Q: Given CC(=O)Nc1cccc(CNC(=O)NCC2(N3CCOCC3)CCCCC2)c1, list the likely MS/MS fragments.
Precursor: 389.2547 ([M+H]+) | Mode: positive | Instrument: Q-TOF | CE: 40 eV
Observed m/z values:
148.0762: 100.0 [C9H10NO+]
112.1125: 32.1 [C7H14N+]
95.0858: 22.8 [C7H11+]
191.0820: 16.2 [C10H11N2O2+]
88.0757: 12.2 [C4H10NO+]
165.1026: 4.1 [C9H13N2O+]
106.0655: 2.5 [C7H8N+]
